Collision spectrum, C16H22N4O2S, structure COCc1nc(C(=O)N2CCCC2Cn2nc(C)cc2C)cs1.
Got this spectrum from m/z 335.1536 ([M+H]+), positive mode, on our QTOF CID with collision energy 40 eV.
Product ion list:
156.012:100 158.009:5 208.066:3 239.085:62 241.083:5
Ion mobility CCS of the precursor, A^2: 181.7
